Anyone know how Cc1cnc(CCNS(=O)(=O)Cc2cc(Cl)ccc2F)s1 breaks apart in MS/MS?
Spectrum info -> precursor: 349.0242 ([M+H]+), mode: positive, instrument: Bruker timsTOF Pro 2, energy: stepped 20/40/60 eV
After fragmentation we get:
# high (30-100%)
143.0066 [C7H5ClF+]
# mid (5-30%)
114.0380	285.0629	349.0247 [C13H15ClFN2O2S2+]
# low (0-5%)
107.0300 [C7H4F+]	108.0375 [C7H5F+]	256.0365
